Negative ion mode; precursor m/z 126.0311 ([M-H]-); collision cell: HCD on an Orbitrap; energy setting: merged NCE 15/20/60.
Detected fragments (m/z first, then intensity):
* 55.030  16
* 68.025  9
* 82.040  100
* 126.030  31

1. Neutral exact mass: 127.0382
2. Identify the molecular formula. C4H5N3O2
3. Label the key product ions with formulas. 82.040 C3H4N3-; 68.025 C2H2N3-
4. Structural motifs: carboxylic acid
5. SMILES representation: O=C(O)Cn1cncn1
6. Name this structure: Azole-TP 1,2,4 triazole acetic acid
